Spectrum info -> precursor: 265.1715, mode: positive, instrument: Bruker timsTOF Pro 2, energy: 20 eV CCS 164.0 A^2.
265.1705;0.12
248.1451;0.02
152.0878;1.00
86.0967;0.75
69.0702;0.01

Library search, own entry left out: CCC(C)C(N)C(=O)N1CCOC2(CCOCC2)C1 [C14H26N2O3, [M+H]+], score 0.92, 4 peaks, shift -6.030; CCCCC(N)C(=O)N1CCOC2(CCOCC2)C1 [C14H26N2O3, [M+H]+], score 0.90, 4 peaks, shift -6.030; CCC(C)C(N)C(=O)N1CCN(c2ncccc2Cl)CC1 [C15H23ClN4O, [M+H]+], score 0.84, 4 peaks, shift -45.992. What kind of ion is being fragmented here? [M+H]+. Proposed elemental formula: C15H21FN2O. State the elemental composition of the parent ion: C15H22FN2O+. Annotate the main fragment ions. 152.0878 C9H11FN+; 86.0967 C5H12N+. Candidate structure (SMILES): CCCCC(N)C(=O)N1CCc2c(F)cccc2C1.
